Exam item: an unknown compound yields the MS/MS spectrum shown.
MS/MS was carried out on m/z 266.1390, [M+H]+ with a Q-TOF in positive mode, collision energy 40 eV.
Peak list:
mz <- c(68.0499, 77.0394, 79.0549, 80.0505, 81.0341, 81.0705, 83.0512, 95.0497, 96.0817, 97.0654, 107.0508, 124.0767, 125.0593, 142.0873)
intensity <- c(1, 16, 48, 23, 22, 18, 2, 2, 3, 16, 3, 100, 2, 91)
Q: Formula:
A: C14H19NO4
Q: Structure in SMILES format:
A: O=C(O)C1CC2CCC1N2C(=O)C1CC2CCC1O2
